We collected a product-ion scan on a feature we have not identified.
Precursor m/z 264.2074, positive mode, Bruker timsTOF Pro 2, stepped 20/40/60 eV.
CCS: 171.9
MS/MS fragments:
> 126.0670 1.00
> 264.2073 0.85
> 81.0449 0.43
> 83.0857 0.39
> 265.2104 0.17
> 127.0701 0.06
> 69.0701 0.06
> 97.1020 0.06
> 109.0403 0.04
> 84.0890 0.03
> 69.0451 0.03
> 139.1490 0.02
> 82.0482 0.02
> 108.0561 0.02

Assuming [M+H]+, what neutral mass results? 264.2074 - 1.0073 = 263.2001 Da.
Against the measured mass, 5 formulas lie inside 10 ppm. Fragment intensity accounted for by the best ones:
C15H25N3O +1.4 ppm, 88%
C12H26FN3O2 -3.0 ppm, 23%
C8H22FN9 +7.2 ppm, 23%
Only C15H25N3O explains m/z 126.0670, assigning it to C5H8N3O+; C8H22FN9 does not.
The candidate C15H25N3O wins on explained fragment intensity; error +1.4 ppm, RDBE 5.
Major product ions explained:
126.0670 C5H8N3O+, loss of C10H18
109.0403 C5H5N2O+, loss of C10H21N
97.1020 C7H13+, loss of C8H13N3O
83.0857 C6H11+, loss of C9H15N3O
81.0449 C4H5N2+, loss of C11H21NO
69.0701 C5H9+, loss of C10H17N3O
Substructures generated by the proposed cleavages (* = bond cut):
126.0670 *NC(=O)Cn1cccn1
109.0403 *C(=O)Cn1cccn1
97.1020 *C(C)(C)CC(*)(C)C
81.0449 *Cn1cccn1
Hit: 2-(1H-pyrazol-1-yl)-N-(3,3,5,5-tetramethylcyclohexyl)acetamide, C15H25N3O, CC1(C)CC(NC(=O)Cn2cccn2)CC(C)(C)C1
